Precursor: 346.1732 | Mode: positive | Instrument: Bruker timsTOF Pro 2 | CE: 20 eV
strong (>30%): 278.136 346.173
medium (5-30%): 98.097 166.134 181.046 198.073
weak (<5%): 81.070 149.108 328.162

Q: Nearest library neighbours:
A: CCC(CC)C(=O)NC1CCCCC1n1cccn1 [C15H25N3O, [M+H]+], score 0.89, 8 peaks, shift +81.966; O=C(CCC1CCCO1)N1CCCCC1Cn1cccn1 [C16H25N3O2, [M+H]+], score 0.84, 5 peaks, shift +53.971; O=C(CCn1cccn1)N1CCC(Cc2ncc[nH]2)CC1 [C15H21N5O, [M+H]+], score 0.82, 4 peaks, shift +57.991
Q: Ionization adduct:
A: [M+H]+
Q: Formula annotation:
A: C19H21F2N3O
Q: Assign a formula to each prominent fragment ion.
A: 278.136 C16H18F2NO+, 198.073 C10H10F2NO+, 181.046 C10H7F2O+, 166.134 C9H16N3+, 98.097 C6H12N+
Q: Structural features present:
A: amide; benzene ring; pyrazole; aryl fluoride
Q: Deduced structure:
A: O=C(NC1CCCCC1n1cccn1)C1CC1c1c(F)cccc1F
